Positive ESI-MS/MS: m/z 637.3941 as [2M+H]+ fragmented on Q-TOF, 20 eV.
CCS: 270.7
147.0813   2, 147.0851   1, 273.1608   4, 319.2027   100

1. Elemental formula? C18H26N2O3
2. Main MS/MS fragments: 319.2027 C18H27N2O3+; 273.1608 C16H21N2O2+
3. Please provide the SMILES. CCOC(=O)N1CCC(NC(=O)c2ccc(C(C)C)cc2)CC1
